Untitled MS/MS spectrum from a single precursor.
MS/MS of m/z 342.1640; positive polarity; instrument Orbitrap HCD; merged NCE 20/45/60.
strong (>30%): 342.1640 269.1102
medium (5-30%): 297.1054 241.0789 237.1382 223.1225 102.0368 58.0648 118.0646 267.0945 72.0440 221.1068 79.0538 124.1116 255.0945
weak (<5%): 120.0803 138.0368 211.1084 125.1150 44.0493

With [M+H]+ as the ion type, we get M = 342.1640 - 1.0073 = 341.1567.
Considering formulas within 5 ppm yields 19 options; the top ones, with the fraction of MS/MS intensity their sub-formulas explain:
C13H22F3N3O4 +1.4 ppm, 68%
C19H23N3OS +1.6 ppm, 97%
C11H19N9O4 +2.1 ppm, 72%
C9H21F2N9OS +2.8 ppm, 84%
C11H27N5O3S2 +3.5 ppm, 73%
Preferred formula C19H23N3OS -- +1.6 ppm, RDBE 10, strongest fragment support.
What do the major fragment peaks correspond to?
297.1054 C17H17N2OS+, loss of dimethylamine or ethylamine (C2H7N)
269.1102 C16H17N2S+, loss of C3H7NO
267.0945 C16H15N2S+, loss of C3H9NO
241.0789 C14H13N2S+, loss of C5H11NO
223.1225 C15H15N2+, loss of C4H9NOS
118.0646 C8H8N+, loss of C11H16N2OS
102.0368 C4H8NS+, loss of C15H16N2O
72.0440 C3H6NO+, loss of C16H18N2S
58.0648 C3H8N+, loss of C16H16N2OS
Candidate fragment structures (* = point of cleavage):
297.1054 *C(=O)CSc1nc(-c2cccc(C)c2)nc2c1CCCC2
269.1102 *CSc1nc(-c2cccc(C)c2)nc2c1CCCC2
267.0945 *CSc1nc(-c2cccc(C)c2)nc2c1CCCC2
241.0789 *Sc1nc(-c2cccc(*)c2)nc2c1CCCC2
Structure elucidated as Cc1cccc(-c2nc3c(c(SCC(=O)N(C)C)n2)CCCC3)c1; its formula is C19H23N3OS.
